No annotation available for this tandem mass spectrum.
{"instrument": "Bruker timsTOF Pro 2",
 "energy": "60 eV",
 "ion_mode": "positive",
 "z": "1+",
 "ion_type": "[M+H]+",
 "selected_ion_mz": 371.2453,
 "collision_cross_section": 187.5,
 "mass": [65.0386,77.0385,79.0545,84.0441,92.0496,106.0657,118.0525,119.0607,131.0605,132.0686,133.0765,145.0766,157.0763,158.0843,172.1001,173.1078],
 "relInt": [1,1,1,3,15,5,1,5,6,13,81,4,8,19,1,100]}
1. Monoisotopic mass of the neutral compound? 370.2369
2. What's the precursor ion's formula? C21H31N4O2+
3. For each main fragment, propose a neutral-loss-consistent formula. 173.1078 C11H13N2+; 158.0843 C10H10N2+; 133.0765 C8H9N2+; 132.0686 C8H8N2+; 92.0496 C6H6N+
4. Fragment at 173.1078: C11H13N2+
5. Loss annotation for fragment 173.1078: C10H18N2O2
6. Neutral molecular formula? C21H30N4O2
7. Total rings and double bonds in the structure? 9
8. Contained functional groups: amide, lactam, benzene ring, imidazole
9. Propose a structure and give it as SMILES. CCC(CC)N1CC(C(=O)NC(C)(C)c2nc3ccccc3n2C)CC1=O
